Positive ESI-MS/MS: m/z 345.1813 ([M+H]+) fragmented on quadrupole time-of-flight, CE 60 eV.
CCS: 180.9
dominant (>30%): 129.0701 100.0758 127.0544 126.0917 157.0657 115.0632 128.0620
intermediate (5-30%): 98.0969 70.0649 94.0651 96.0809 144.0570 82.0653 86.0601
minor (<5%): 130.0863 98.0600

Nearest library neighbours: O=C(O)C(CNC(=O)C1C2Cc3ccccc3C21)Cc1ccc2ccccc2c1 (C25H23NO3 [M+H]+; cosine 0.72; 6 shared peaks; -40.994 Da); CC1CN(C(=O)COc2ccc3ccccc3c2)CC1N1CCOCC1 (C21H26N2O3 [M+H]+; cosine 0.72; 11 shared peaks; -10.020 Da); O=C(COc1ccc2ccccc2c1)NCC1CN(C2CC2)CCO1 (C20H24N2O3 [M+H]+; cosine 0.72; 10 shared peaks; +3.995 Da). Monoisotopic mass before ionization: 344.1736. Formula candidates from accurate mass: C19H24N2O4 (+1.2 ppm), C15H30ClFO5 (-7.4 ppm), C16H28N2O4S (-8.6 ppm), C15H20N8O2 (+9.0 ppm); 51 CHNOPSFCl formulas within 10 ppm. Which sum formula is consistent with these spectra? C19H24N2O4. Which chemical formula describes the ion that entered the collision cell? C19H25N2O4+. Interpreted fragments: 129.0701 C10H9+, 127.0544 C10H7+, 100.0758 C5H10NO+. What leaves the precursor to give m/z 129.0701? C9H16N2O4. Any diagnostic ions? 100.0758 = methylene-morpholinium. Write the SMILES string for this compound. O=C(COc1ccc2ccccc2c1)NCC(O)CN1CCOCC1.
